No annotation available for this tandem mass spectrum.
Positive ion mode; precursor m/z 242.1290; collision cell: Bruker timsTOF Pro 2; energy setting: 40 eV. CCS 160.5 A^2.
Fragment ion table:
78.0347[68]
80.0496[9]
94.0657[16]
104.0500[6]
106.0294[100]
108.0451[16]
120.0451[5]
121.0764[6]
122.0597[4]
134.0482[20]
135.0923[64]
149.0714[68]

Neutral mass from [M+H]+: 242.1290 - 1.0073 = 241.1217 Da.
10 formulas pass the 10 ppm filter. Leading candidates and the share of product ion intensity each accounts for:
C6H17ClFN7 -0.3 ppm, 58%
C14H15N3O +0.9 ppm, 99%
C11H16FN3O2 -3.9 ppm, 99%
C12H20NO2P -6.0 ppm, 58%
C7H12FN9 +7.3 ppm, 63%
Tie-break: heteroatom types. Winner C14H15N3O (+0.9 ppm, RDBE 9); runner-up C11H16FN3O2 needs more element kinds.
Key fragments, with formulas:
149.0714 C8H9N2O+, loss of C6H7N
135.0923 C8H11N2+, loss of C6H5NO
134.0482 C7H6N2O+, loss of C7H10N
108.0451 C6H6NO+, loss of C8H10N2
106.0294 C6H4NO+, loss of C8H12N2
94.0657 C6H8N+, loss of C8H8N2O
78.0347 C5H4N+, loss of C9H12N2O
Everything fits CC1c2cccn2CCN1C(=O)c1cccnc1, a C14H15N3O molecule.
